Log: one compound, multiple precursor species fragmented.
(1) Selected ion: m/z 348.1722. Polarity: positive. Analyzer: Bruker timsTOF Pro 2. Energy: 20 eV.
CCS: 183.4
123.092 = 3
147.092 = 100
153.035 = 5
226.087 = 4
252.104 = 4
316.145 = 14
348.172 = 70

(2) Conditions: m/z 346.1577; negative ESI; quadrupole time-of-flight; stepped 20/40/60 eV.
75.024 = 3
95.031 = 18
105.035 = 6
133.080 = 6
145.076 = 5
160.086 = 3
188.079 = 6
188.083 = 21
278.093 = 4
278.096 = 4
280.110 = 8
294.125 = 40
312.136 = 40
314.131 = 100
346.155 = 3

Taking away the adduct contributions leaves 347.1649 from 348.1722 as [M+H]+, 347.1650 from 346.1577 as [M-H]-.
What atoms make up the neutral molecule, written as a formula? C18H22FN3O3
Peak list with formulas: from the [M-H]- precursor, 314.131 C17H17FN3O2-; 312.136 C17H18N3O3-; 188.083 C10H10N3O-; 105.035 C7H5O-; 95.031 C6H4F-
Structure, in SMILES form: COc1cccc(C(=O)N2CC(OC)CC2c2nc(C)c(C)[nH]2)c1F
